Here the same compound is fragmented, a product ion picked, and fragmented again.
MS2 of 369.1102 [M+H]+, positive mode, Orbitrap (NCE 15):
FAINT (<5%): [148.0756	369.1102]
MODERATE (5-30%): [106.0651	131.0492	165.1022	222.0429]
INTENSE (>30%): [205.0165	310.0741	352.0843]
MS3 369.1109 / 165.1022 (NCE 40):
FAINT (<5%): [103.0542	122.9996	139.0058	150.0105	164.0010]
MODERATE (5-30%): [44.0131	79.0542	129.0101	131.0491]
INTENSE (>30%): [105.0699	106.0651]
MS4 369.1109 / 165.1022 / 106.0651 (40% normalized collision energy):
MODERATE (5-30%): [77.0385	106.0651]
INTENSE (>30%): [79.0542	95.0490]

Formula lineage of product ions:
C19H18ClN4O2+, minus C10H5ClN2O gives C9H13N2O+, minus C2H5NO gives C7H8N+
Best-fit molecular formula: C19H17ClN4O2. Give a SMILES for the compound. NC(=O)CC(NC(=O)c1cn[nH]c1-c1ccccc1Cl)c1ccccc1.
